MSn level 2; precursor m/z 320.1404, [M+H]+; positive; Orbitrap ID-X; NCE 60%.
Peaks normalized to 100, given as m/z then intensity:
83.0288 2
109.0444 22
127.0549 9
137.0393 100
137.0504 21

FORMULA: C16H18FN3O3
GROUPS: amide, imide, urea, benzene ring, piperidine, aryl fluoride
SMILES: Cc1ccc(C(=O)N2CCC(N3C(=O)CNC3=O)CC2)cc1F
